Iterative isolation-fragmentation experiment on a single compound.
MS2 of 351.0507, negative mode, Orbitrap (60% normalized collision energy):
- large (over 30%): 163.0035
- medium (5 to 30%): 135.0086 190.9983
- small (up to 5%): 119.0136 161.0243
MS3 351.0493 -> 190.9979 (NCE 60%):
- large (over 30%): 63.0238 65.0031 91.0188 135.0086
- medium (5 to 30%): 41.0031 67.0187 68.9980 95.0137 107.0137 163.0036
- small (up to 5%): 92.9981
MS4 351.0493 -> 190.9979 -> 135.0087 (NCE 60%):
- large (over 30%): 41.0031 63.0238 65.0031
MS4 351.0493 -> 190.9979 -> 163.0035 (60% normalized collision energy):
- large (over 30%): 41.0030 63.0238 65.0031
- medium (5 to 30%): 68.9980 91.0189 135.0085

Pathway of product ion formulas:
C19H11O7- -(C10H8O2)-> C9H3O5- -(C2O2)-> C7H3O3-
C19H11O7- -(C10H8O2)-> C9H3O5- -(CO)-> C8H3O4-
Question: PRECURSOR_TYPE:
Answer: [M-H]-
Question: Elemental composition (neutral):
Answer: C19H12O7
Question: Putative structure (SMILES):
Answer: COc1cc2cc(Oc3ccc4ccc(=O)oc4c3)c(=O)oc2cc1O
Question: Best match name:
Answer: Daphnoretin
Question: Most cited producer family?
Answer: Thymelaeaceae
